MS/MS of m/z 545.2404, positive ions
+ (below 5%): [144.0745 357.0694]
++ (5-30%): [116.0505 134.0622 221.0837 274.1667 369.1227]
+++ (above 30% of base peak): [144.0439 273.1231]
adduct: [2M+H]+
formula: C15H16N2O3
rdbe: 9
smiles: O=C(O)C1CCCN(C(=O)c2ccc3[nH]ccc3c2)C1
name: 1-(1H-indole-5-carbonyl)piperidine-3-carboxylic acid
instrument: Bruker timsTOF Pro 2
collision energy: stepped 20/40/60 eV
ccs: 220.2
